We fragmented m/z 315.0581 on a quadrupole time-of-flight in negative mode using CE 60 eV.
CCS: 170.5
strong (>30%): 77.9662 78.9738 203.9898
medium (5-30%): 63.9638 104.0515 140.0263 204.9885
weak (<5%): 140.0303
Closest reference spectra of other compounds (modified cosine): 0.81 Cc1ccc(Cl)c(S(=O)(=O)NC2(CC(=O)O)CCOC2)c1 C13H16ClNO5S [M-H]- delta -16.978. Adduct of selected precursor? [M-H]-. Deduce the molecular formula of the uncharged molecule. C13H17ClN2O3S. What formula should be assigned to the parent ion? C13H16ClN2O3S-. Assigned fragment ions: 203.9898 C7H7ClNO2S-; 78.9738 HNO2S-; 77.9662 NO2S-; 63.9638 O2S-. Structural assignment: Cc1c(Cl)cccc1S(=O)(=O)NCC1(C)CCC(=O)N1.
